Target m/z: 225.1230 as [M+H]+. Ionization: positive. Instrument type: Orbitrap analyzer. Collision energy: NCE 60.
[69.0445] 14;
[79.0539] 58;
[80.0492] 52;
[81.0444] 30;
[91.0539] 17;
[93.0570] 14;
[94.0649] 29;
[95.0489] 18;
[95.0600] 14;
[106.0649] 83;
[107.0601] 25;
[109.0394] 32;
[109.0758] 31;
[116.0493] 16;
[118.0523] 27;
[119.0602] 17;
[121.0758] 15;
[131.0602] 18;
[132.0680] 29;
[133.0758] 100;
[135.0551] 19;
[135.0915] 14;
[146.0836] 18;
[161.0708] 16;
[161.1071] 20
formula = C11H16N2O3
fragments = 133.0758 C8H9N2+, 106.0649 C7H8N+, 80.0492 C5H6N+
smiles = CCn1cc(C(=O)O)c(C2CCOCC2)n1
name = 1-ethyl-3-(oxan-4-yl)-1H-pyrazole-4-carboxylic acid
